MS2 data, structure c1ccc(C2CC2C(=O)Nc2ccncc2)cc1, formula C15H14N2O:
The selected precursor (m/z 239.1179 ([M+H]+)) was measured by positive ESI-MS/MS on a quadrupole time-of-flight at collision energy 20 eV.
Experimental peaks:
> 95.061 [100]
> 96.046 [9]
> 117.071 [6]
> 127.055 [8]
> 145.066 [21]
> 239.119 [60]
